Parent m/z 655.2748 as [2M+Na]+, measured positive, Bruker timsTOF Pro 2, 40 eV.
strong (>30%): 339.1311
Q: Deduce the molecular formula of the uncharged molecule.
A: C17H20N2O4
Q: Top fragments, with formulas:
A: 339.1311 C17H20N2NaO4+
